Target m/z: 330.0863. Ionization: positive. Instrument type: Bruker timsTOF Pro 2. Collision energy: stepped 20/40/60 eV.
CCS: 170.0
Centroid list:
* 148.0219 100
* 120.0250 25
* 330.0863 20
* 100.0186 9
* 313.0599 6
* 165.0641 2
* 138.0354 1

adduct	[M+H]+
formula	C14H11F4N3O2
precursor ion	C14H12F4N3O2+
groups	amide, nitrile, benzene ring, pyrrolidine, trifluoromethyl, aryl fluoride
smiles	N#Cc1cc(C(=O)N2CC(C(N)=O)C(C(F)(F)F)C2)ccc1F
